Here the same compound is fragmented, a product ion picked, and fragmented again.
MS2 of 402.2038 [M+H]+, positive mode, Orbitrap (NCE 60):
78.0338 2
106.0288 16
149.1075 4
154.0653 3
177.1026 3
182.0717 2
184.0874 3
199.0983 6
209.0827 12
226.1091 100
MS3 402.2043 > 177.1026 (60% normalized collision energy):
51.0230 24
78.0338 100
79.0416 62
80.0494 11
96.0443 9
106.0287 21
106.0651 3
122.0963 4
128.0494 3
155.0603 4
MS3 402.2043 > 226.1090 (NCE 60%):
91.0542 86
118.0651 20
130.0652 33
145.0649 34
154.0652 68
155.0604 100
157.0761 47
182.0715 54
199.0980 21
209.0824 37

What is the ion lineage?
C22H24N7O+ -(C12H11N5)-> C10H13N2O+
C22H24N7O+ -(C10H12N2O)-> C12H12N5+
FORMULA: C22H23N7O
SMILES: n1c(-c2ccc(C)cc2)c2c(N)ncnc2n1C(C)(C)CNC(=O)c1ccncc1
